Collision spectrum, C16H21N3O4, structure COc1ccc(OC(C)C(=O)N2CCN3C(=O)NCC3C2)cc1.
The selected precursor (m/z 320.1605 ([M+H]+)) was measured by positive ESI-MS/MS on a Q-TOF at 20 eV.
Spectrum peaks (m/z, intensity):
110.048 30
114.092 5
124.054 13
140.082 13
142.098 100
151.076 44
168.114 13
196.109 42
302.149 9
320.161 49
Collision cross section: 176.9
